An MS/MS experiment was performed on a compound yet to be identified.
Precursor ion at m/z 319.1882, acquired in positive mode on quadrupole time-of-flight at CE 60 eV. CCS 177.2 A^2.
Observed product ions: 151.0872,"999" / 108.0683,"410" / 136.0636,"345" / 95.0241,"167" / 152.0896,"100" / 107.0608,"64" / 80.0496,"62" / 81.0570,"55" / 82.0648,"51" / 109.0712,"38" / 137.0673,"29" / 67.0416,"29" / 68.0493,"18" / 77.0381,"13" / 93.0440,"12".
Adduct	[M+H]+
Formula	C15H22N6O2
Smiles	CC(C)(C)c1cc(C(=O)N2CCC(O)(Cn3ccnn3)C2)[nH]n1
